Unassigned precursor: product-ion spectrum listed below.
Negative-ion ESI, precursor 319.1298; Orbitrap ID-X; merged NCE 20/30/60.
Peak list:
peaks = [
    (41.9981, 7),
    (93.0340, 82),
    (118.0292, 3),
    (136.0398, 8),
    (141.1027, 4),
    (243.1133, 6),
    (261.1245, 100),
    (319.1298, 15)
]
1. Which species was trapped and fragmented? [M-H]-
2. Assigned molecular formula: C16H20N2O5
3. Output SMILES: NC(=O)C1CCCC(NC(=O)c2ccc(OCC(=O)O)cc2)C1
